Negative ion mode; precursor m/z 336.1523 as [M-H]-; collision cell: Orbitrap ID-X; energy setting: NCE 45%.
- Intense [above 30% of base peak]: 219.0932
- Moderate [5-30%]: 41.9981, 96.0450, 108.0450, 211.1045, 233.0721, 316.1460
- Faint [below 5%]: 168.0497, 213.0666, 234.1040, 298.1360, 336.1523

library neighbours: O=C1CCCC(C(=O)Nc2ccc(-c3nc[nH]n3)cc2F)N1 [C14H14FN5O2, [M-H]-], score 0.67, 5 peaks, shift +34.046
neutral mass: 337.1602
formula: C17H21F2N3O2
fragments: 316.1460 C17H19FN3O2-; 213.0666 C12H9N2O2-; 211.1045 C11H13F2N2-; 168.0497 C8H6F2N2-; 108.0450 C6H6NO-; 96.0450 C5H6NO-; 41.9981 CNO-
rdbe: 8
groups: amide; lactam; aniline nitrogen; benzene ring; piperidine; aryl fluoride
smiles: O=C1CCCC(C(=O)Nc2cc(F)c(F)cc2N2CCCCC2)N1
